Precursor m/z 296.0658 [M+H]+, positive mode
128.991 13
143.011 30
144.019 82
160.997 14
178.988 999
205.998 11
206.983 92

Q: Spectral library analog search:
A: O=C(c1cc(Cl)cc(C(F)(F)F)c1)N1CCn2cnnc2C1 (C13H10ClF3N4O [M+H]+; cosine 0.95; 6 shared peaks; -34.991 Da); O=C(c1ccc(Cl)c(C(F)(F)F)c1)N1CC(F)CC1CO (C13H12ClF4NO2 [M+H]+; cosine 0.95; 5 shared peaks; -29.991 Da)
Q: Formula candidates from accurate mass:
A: C12H13ClF3NO2 (-0.6 ppm), C5H13ClF3N7S (-2.9 ppm), C6H16F2N3O4PS (+6.1 ppm); 49 CHNOPSFCl formulas within 10 ppm
Q: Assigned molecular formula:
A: C12H13ClF3NO2
Q: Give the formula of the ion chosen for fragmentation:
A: C12H14ClF3NO2+
Q: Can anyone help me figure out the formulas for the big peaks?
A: 206.983 C8H3ClF3O+; 143.011 C7H2F3+
Q: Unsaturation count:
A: 5
Q: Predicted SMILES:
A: CC(CCO)NC(=O)c1cc(Cl)cc(C(F)(F)F)c1
Q: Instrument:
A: Bruker timsTOF Pro 2
Q: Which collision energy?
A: 60 eV
Q: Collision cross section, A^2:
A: 165.0
